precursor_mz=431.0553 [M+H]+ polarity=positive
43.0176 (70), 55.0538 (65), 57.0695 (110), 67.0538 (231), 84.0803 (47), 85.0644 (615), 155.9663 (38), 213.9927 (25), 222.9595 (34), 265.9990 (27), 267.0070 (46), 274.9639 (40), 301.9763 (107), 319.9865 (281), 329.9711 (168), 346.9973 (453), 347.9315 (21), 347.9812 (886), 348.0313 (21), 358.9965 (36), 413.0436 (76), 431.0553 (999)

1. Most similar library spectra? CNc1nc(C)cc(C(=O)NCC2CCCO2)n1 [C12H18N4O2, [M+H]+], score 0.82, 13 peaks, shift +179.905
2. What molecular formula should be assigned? C17H14ClF3N4O2S
3. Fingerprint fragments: 57.0695 = butyl cation
4. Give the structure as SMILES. O=C(NCC1CCCO1)c1nn2c(C(F)(F)F)cc(-c3cccs3)nc2c1Cl
5. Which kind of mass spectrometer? Orbitrap ID-X, MSn scans merged into one pseudo-MS2
6. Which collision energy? merged NCE 20/30/40/60
